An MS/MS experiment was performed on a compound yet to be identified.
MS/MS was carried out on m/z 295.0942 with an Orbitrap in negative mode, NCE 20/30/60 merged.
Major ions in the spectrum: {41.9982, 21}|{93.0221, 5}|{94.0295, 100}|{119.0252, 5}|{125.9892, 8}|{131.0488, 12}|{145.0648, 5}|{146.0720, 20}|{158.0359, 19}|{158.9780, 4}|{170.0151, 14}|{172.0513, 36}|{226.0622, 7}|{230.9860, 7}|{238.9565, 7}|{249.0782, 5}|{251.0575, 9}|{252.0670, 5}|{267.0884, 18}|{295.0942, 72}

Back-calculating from [M-H]-, 295.0942 + 1.0073 yields a neutral mass of 296.1015 Da.
Q: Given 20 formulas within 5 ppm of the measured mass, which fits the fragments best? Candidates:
C14H20N2OS2 -0.8 ppm, 57%
C10H17FN2O7 -1.7 ppm, 51%
C9H12F4N6O +2.0 ppm, 61%
C14H12N6O2 -2.4 ppm, 85%
C11H21FN2O2S2 -4.6 ppm, 73%
Formula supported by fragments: C14H12N6O2, -2.4 ppm, RDBE 12.
Product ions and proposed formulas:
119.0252 C6H3N2O-, loss of C8H8N4O
94.0295 C5H4NO-, loss of C9H7N5O
93.0221 C5H3NO-, loss of C9H8N5O
41.9982 CNO-, loss of C13H11N5O; cyanate
Substructure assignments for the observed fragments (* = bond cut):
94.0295 *c1ccc(=O)[nH]c1
93.0221 *c1ccc(=O)[nH]c1
This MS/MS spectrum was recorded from Cc1nnnn1-c1cccc(NC(=O)c2ccc(=O)[nH]c2)c1, which has the formula C14H12N6O2.
Heads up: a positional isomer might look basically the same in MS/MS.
